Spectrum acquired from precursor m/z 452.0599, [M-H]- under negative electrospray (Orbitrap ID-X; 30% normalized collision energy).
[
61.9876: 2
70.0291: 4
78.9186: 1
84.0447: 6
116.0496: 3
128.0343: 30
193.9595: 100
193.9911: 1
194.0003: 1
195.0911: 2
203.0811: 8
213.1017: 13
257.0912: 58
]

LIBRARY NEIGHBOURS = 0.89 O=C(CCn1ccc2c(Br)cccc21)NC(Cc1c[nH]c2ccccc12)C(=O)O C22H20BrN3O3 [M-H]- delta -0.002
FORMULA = C22H20BrN3O3
RDBE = 14
CLASS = Organic acids and derivatives / Carboxylic acids and derivatives
SMILES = O=C(CCn1ccc2ccc(Br)cc21)NC(Cc1c[nH]c2ccccc12)C(=O)O
